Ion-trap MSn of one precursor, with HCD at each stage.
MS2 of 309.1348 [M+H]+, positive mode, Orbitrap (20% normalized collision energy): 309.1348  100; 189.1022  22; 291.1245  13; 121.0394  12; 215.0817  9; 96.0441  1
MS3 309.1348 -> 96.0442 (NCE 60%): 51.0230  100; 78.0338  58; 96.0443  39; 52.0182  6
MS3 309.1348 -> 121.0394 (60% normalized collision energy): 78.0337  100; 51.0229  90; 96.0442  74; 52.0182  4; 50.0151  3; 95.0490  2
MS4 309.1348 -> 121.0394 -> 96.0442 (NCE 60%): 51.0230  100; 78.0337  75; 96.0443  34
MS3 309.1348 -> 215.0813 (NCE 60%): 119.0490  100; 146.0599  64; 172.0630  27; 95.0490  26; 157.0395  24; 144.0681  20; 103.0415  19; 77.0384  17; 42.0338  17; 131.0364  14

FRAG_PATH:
C17H17N4O2+ -(C11H12N2O)-> C6H5N2O+
C17H17N4O2+ -(C5H6N2)-> C12H11N2O2+
formula: C17H16N4O2
smiles: COc1ccc(-c2cc(C(=O)Nc3ccccn3)n(C)n2)cc1
name: EiM08-38451
